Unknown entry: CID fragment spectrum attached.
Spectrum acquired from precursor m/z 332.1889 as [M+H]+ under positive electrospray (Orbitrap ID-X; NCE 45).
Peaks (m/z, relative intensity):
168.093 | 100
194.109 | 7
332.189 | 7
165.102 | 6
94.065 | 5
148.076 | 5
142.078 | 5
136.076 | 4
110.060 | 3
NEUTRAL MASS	331.1808
PRECURSOR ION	C17H23FN5O+
FRAGMENTS	194.109 C10H13FN3+; 168.093 C8H11FN3+; 165.102 C9H13N2O+
FORMULA	C17H22FN5O
RDBE	9
GROUPS	tertiary amine; aniline nitrogen; pyridine; piperazine; pyrimidine; aryl fluoride
NAME	4-{[4-(5-fluoro-2,6-dimethylpyrimidin-4-yl)piperazin-1-yl]methyl}-1-methyl-1,2-dihydropyridin-2-one
SMILES	Cc1nc(C)c(F)c(N2CCN(Cc3ccn(C)c(=O)c3)CC2)n1
